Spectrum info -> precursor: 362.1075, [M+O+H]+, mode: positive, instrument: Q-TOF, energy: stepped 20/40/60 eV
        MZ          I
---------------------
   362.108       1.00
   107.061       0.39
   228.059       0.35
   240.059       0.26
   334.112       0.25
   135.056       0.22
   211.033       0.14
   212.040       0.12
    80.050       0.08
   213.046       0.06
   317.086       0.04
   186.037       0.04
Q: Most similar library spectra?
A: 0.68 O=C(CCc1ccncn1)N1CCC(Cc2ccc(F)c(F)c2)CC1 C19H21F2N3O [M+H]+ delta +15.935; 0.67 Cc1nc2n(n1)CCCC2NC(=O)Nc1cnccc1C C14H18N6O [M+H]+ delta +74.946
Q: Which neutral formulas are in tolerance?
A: C15H18ClF2N3O2 (-0.7 ppm), C19H15N5S (+1.4 ppm), C11H19N7O2S2 (+3.3 ppm), C21H16ClN3 (+5.9 ppm); 73 CHNOPSFCl formulas within 10 ppm
Q: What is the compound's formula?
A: C19H15N5S
Q: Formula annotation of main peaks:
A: 240.059 C13H10N3S+; 228.059 C12H10N3S+; 107.061 C6H7N2+
Q: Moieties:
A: benzene ring; thiophene; pyrimidine
Q: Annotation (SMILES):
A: c1ccc(-c2cc3c(N4CCc5cncnc5C4)ncnc3s2)cc1
